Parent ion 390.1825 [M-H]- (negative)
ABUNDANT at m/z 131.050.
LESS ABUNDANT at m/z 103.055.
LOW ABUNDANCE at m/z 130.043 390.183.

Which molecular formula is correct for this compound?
C23H25N3O3
Assign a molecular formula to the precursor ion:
C23H24N3O3-
What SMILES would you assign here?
c1ccc2c(c1)C=C(C(=O)Nc1cccc(CN3CCC(C(N)=O)CC3)c1)CO2
Which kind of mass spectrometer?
Bruker timsTOF Pro 2
Energy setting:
40 eV
CCS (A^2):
198.8
